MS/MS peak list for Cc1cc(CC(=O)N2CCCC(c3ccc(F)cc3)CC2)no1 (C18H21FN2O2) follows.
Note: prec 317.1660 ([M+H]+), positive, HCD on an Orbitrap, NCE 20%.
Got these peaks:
>30%: m/z 194.1339 [C12H17FN+] / 317.1657 [C18H22FN2O2+]
5-30%: m/z 124.0392 [C6H6NO2+] / 220.1132 [C13H15FNO+]
<5%: m/z 109.0448 [C7H6F+]
